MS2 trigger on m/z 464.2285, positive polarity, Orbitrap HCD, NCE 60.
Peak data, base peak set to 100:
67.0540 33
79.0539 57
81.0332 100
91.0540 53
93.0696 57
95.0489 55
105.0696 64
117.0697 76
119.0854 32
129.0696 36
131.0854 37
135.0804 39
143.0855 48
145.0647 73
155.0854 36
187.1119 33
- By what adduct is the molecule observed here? [M+NH4]+
- Give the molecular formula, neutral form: C24H30O8
- Predicted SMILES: CC(=O)OCC12C(=O)CC(C)C3(CC(c4ccoc4)OC3OC(C)=O)C1CCCC21CO1
- Best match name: Gnaphalidin
- Reported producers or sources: Teucrium gnaphalodes
